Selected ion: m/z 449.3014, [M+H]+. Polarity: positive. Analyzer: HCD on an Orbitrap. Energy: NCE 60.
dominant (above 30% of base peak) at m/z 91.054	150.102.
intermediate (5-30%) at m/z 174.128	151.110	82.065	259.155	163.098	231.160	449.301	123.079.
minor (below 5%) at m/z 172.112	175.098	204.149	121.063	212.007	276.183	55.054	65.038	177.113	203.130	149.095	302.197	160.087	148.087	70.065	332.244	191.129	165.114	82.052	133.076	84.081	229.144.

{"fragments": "259.155 C14H19N4O+; 231.160 C13H19N4+; 174.128 C12H16N+; 163.098 C8H11N4+; 151.110 C8H13N3+; 150.102 C8H12N3+; 91.054 C7H7+; 82.065 C5H8N+", "diagnostic_ions": "91.054 = benzyl/tropylium", "formula": "C26H36N6O", "rdbe": "12", "groups": "amide, tertiary amine, aniline nitrogen, benzene ring, piperidine, pyrrolidine, pyrimidine", "smiles": "c1ccccc1CN1CCC(NC(=O)C2CCN(c3cncnc3N3CCCC3)CC2)CC1", "name": "N-(1-BENZYLPIPERIDIN-4-YL)-1-[4-(PYRROLIDIN-1-YL)PYRIMIDIN-5-YL]PIPERIDINE-4-CARBOXAMIDE"}
